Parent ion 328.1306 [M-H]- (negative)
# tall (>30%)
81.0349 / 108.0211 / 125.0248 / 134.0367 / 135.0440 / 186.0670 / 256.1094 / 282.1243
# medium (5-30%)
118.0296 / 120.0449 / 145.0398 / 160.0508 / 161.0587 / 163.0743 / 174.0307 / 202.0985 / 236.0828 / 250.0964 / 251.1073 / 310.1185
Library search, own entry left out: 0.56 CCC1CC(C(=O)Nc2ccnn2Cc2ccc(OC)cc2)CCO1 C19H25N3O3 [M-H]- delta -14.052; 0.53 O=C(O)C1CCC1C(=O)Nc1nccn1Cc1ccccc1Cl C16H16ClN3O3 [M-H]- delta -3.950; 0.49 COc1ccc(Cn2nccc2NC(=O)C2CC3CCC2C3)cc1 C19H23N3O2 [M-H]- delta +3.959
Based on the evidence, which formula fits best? C17H19N3O4
The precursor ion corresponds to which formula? C17H18N3O4-
Major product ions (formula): 256.1094 C14H14N3O2-, 186.0670 C10H8N3O-, 125.0248 C6H5O3-, 108.0211 C4H2N3O-, 81.0349 C5H5O-
Unsaturation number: 10
Which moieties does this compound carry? carboxylic acid, amide, methoxy, benzene ring, pyrazole
What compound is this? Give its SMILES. COc1ccc(Cn2nccc2NC(=O)C2CCC2C(=O)O)cc1
Which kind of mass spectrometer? Bruker timsTOF Pro 2
Which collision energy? 40 eV
Collision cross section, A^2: 179.2
